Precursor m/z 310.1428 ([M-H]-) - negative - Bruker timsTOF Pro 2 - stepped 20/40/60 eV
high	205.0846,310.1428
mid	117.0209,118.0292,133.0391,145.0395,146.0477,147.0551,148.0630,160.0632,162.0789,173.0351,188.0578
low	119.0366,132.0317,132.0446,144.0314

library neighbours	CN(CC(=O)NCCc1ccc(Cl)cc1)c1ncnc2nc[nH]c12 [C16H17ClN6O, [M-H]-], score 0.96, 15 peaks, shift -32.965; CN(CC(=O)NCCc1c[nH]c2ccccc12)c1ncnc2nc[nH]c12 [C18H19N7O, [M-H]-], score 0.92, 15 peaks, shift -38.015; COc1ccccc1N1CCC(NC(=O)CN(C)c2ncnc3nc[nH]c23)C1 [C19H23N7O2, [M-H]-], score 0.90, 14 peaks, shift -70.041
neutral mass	311.1495
candidate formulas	C15H17N7O (+2.0 ppm), C14H21N3O5 (+6.3 ppm), C12H23F2N3O2S (+7.0 ppm), C12H21N7OS (-8.8 ppm), C14H24F3NOS (-9.6 ppm); 31 CHNOPSFCl formulas within 10 ppm
formula	C15H17N7O
fragments	205.0846 C8H9N6O-, 188.0578 C8H6N5O-, 173.0351 C7H3N5O-, 162.0789 C7H8N5-, 160.0632 C7H6N5-, 148.0630 C6H6N5-, 146.0477 C6H4N5-, 117.0209 C5HN4-
smiles	CN(CC(=O)NCCc1ccccn1)c1ncnc2nc[nH]c12
